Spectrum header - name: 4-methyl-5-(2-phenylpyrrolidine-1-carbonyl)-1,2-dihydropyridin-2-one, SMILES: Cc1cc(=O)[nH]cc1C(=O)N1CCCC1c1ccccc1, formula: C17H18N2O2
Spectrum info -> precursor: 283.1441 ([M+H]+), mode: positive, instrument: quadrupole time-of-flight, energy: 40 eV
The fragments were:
80.0503 : 11, 91.0550 : 31, 92.0497 : 4, 108.0450 : 67, 110.0606 : 4, 115.0547 : 2, 116.0623 : 6, 120.0453 : 5, 129.0706 : 15, 131.0861 : 95, 136.0398 : 100, 138.0556 : 13, 146.0969 : 24, 148.1123 : 9, 151.0510 : 4, 283.1458 : 2
CCS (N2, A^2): 165.9
